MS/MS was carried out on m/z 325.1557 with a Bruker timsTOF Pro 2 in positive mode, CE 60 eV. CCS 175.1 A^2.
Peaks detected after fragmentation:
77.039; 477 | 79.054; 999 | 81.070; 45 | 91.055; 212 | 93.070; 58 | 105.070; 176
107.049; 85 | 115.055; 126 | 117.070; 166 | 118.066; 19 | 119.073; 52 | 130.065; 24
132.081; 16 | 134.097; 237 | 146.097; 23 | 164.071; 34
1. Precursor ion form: [M+H]+
2. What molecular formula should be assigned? C19H20N2O3
3. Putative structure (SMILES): O=C(CN1C(=O)C2CC=CCC2C1=O)N1CCc2ccccc2C1
4. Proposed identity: 2-[2-oxo-2-(1,2,3,4-tetrahydroisoquinolin-2-yl)ethyl]-2,3,3a,4,7,7a-hexahydro-1H-isoindole-1,3-dione
